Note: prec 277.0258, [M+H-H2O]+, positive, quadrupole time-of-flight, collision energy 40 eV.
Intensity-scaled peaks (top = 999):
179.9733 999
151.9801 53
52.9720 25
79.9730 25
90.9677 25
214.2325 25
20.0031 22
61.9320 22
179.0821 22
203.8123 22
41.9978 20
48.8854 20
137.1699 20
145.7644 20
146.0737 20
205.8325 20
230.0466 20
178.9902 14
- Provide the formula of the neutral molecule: C10H9F3N2O3S
- Structure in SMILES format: O=C(NCC1(C(=O)O)CC1)c1ncsc1C(F)(F)F
- What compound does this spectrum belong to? 1-({[5-(trifluoromethyl)-1,3-thiazol-4-yl]formamido}methyl)cyclopropane-1-carboxylic acid
